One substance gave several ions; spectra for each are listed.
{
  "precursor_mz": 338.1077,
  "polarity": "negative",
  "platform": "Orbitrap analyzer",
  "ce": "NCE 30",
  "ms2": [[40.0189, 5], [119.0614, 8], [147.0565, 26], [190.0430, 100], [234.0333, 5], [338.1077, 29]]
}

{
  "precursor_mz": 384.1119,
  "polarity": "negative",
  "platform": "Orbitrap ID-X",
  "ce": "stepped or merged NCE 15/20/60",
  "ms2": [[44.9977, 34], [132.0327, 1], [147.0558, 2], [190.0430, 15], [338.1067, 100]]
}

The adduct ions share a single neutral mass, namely 339.1150 from 338.1077 as [M-H]-; 339.1137 from 384.1119 as [M+HCOO]-.
{"formula": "C19H18ClN3O", "fragments": "from the [M+HCOO]- precursor, 338.1067 C19H17ClN3O-, 190.0430 C11H9ClN-", "smiles": "CC(NC(=O)c1cc(-c2ccc(Cl)cc2)cn1C)c1cccnc1", "name": "4-(4-CHLOROPHENYL)-1-METHYL-N-[1-(PYRIDIN-3-YL)ETHYL]-1H-PYRROLE-2-CARBOXAMIDE"}
